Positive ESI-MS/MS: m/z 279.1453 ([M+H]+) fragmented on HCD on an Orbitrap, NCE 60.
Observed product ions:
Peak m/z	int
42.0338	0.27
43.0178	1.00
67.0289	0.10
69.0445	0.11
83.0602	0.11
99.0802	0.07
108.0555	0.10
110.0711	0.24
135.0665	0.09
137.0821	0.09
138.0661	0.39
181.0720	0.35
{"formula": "C13H18N4O3", "fragments": "181.0720 C7H9N4O2+; 137.0821 C6H9N4+; 135.0665 C6H7N4+; 99.0802 C6H11O+; 43.0178 C2H3O+", "class": "Imidazopyrimidines / Purines and purine derivatives", "groups": "ketone; imidazole; pyrimidine", "smiles": "CC(=O)CCCCn1c(=O)c2c(ncn2C)n(C)c1=O", "name": "pentoxifylline"}
